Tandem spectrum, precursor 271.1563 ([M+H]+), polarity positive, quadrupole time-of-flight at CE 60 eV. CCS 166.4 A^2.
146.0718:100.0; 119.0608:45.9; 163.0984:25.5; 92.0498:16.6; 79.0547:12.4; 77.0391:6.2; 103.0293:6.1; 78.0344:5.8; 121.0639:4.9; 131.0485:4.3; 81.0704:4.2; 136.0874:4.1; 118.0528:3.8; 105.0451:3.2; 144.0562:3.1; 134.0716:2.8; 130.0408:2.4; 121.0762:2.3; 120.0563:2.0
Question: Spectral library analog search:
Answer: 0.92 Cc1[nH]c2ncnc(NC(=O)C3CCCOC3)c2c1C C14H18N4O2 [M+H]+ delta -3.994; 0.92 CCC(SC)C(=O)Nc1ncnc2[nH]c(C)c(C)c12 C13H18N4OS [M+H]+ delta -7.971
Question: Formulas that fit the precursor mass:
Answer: C7H20ClFN8 (+2.5 ppm), C13H23N2O2P (-2.6 ppm), C15H18N4O (+3.6 ppm); 16 CHNOPSFCl formulas within 10 ppm
Question: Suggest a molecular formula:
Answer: C15H18N4O
Question: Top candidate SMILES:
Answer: C1(C2CC2C(=O)Nc2ncnc3[nH]c(C)c(C)c23)CC1
